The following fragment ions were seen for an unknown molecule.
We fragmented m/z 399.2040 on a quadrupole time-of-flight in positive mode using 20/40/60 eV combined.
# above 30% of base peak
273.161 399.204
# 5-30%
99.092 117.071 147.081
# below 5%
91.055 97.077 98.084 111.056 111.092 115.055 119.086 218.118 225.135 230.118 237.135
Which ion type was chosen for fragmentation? [M+H]+. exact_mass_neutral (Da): 398.1954. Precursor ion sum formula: C21H27N4O4+. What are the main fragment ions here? 273.161 C16H21N2O2+, 237.135 C11H17N4O2+, 218.118 C13H16NO2+, 147.081 C10H11O+, 119.086 C9H11+, 117.071 C9H9+, 99.092 C5H11N2+, 97.077 C5H9N2+. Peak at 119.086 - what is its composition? C9H11+. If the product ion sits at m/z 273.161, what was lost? C5H6N2O2. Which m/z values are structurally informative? 91.055 = benzyl/tropylium. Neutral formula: C21H26N4O4. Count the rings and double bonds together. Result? 11. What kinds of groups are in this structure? amide; tertiary amine; benzene ring; piperazine. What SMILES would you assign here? Cc1cc(NC(=O)CN2CCN(C(=O)COc3ccc4c(c3)CCC4)CC2)no1.
